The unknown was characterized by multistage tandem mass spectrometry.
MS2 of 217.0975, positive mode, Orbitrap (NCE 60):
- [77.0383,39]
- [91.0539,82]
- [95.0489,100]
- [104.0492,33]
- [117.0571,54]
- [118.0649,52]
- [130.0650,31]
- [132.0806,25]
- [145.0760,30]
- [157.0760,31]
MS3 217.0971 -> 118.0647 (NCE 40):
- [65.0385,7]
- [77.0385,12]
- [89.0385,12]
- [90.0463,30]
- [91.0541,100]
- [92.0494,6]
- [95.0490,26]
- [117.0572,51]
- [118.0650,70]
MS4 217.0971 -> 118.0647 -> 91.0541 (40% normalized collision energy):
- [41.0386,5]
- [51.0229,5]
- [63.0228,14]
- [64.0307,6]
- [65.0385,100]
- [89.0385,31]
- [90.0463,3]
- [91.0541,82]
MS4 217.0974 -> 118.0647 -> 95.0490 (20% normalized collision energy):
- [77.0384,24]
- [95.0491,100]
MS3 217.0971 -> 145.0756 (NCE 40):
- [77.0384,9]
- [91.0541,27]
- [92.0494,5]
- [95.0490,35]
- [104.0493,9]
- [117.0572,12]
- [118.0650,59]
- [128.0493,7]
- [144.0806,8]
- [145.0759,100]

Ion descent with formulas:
C12H13N2O2+ -(C3H4O2)-> C9H9N2+
ADDUCT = [M+H]+
FORMULA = C12H12N2O2
SMILES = CCc1c(C(=O)O)cnn1-c1ccccc1
